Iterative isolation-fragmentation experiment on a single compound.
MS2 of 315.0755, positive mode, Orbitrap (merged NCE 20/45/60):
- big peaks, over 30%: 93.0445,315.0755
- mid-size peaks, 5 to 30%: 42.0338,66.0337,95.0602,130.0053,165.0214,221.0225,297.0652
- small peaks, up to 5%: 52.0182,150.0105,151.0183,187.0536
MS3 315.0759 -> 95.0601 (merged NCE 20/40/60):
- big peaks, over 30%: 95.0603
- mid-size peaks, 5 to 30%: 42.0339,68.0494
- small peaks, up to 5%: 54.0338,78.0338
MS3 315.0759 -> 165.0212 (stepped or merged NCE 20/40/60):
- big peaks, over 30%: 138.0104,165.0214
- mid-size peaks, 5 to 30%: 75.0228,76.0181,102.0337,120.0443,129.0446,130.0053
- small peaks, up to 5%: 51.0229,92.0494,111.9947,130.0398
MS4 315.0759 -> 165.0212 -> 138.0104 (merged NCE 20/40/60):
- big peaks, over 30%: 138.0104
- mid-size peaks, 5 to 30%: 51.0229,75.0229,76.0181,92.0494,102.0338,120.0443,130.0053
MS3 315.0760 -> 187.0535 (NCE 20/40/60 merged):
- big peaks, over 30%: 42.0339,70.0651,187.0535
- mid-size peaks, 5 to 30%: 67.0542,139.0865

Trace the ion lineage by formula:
C14H12ClN6O+ -(C9H5ClN4O)-> C5H7N2+
1. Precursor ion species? [M+H]+
2. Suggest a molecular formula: C14H11ClN6O
3. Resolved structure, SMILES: Cc1nccc(C(=O)Nc2ccn(-c3ncccc3Cl)n2)n1
